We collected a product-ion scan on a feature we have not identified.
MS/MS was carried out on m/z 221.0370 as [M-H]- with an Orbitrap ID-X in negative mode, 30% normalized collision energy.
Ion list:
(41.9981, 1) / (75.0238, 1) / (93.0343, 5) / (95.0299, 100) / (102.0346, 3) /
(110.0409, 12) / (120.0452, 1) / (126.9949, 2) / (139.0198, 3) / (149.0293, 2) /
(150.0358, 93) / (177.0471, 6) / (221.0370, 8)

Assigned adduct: [M-H]-. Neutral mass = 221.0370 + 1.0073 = 222.0443 Da.
Got 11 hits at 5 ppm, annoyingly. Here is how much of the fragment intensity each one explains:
C10H7FN2O3 +0.9 ppm, 99%
C11H11O3P -1.4 ppm, 5%
C8H9F3N2S +1.9 ppm, 51%
C7H8F2N2O4 -4.2 ppm, 56%
C5H8ClFN6O +4.8 ppm, 8%
Note: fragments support C10H7FN2O3 best. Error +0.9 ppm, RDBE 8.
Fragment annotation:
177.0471 C9H6FN2O-, loss of carbon dioxide (CO2)
95.0299 C6H4F-, loss of C4H2N2O3
Annotation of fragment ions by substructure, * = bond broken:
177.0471 *c1nn(-c2ccccc2F)cc1O
95.0299 *c1ccccc1F
Identified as 1-(2-fluorophenyl)-4-hydroxy-1H-pyrazole-3-carboxylic acid (C10H7FN2O3); SMILES: O=C(O)c1nn(-c2ccccc2F)cc1O
